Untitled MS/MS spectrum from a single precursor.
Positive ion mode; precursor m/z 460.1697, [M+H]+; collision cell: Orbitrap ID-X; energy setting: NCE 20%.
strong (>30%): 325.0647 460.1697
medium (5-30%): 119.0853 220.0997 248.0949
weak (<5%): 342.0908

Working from [M+H]+: M = 460.1697 - 1.0073 = 459.1624 Da.
There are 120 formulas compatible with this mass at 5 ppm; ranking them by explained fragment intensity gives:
C19H25N9OS2 +0.2 ppm, 100%
C15H22FN9O7 -0.4 ppm, 100%
C24H19F2N7O +1.1 ppm, 100%
C26H25N3O3S +1.7 ppm, 100%
C26H25N3O3S and C19H25N9OS2 tie on the fragments. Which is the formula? C26H25N3O3S (+1.7 ppm, RDBE 16).
Main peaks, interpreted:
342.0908 C17H16N3O3S+, loss of C9H10
248.0949 C16H12N2O+, loss of C10H14NO2S
119.0853 C9H11+, loss of C17H15N3O3S
Bond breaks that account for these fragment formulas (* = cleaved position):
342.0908 *NC(=O)c1c(NS(C)(=O)=O)c(-c2ccccc2)nc2ccccc12
119.0853 *C(CC)c1ccccc1
On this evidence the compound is Pavinetant (C26H25N3O3S), SMILES CCC(NC(=O)c1c(NS(C)(=O)=O)c(-c2ccccc2)nc2ccccc12)c1ccccc1.
Which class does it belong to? Quinolines and derivatives / Phenylquinolines
